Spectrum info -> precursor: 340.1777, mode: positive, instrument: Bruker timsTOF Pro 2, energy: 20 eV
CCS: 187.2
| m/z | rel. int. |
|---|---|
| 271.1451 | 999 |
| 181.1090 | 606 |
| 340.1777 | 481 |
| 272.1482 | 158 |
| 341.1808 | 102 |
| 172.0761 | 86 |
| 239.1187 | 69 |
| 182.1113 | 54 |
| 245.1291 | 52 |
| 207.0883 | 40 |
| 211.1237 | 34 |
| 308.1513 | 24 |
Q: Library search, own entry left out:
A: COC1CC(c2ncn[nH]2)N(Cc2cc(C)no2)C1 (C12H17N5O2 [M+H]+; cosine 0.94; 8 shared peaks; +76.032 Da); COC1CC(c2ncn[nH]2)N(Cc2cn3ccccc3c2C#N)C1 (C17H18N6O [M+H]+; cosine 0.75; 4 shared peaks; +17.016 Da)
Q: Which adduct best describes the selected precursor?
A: [M+H]+
Q: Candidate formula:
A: C18H21N5O2
Q: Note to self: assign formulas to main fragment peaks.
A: 271.1451 C16H19N2O2+; 245.1291 C14H17N2O2+; 239.1187 C15H15N2O+; 181.1090 C8H13N4O+; 172.0761 C11H10NO+
Q: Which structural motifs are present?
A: methoxy, tertiary amine, benzene ring, pyrrolidine
Q: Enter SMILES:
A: COC1CC(c2ncn[nH]2)N(Cc2cc(-c3ccc(C)cc3)no2)C1
